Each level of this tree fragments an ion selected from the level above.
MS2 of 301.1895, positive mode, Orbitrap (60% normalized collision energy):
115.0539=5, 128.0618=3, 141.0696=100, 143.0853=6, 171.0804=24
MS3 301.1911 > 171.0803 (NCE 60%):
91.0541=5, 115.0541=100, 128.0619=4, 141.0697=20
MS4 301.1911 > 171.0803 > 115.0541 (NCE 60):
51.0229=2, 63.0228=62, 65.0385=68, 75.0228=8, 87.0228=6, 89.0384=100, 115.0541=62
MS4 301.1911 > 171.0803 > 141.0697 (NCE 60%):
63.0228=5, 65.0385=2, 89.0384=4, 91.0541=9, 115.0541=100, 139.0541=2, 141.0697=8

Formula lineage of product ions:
C18H25N2O2+ -(C6H14N2O)-> C12H11O+ -(C3H4O)-> C9H7+
C18H25N2O2+ -(C6H14N2O)-> C12H11O+ -(CH2O)-> C11H9+
Q: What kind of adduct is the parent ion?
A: [M+H]+
Q: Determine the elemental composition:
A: C18H24N2O2
Q: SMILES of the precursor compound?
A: COc1ccc2ccccc2c1CNCCN1CCOCC1
Q: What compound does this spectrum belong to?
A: N-[(2-methoxynaphthalen-1-yl)methyl]-2-(morpholin-4-yl)ethanamine
